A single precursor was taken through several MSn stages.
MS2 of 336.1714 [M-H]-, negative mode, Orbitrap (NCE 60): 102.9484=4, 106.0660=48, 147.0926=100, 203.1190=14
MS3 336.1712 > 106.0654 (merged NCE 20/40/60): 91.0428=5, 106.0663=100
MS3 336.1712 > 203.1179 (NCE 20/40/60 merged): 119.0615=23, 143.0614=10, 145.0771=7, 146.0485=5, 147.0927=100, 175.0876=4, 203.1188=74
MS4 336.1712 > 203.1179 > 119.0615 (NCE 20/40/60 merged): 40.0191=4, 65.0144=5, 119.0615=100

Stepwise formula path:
C20H22N3O2- -(C13H14N2O2)-> C7H8N-
C20H22N3O2- -(C8H7NO)-> C12H15N2O- -(C5H8O)-> C7H7N2-
Q: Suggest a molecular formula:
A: C20H23N3O2
Q: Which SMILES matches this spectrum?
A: C(C)C(=O)N1CCCc2ccc(NC(=O)Nc3cccc(C)c3)cc21
